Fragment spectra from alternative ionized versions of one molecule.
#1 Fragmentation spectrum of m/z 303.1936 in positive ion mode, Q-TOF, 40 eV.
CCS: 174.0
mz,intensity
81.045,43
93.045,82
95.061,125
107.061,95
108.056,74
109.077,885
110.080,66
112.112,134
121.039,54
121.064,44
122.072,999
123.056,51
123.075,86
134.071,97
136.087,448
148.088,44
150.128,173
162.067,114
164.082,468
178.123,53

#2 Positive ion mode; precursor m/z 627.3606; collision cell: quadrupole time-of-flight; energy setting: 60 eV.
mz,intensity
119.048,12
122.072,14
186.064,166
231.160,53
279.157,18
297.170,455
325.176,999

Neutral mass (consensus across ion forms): 302.1863 from 303.1936 as [M+H]+; 302.1857 from 627.3606 as [2M+Na]+
Formula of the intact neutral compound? C15H22N6O. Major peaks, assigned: from the [2M+Na]+ precursor, 325.176 C15H22N6NaO+; 186.064 C8H9N3NaO+. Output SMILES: Cc1c(C(=O)N2CC(C)(C)CC2C)nnn1-c1ccn(C)n1.
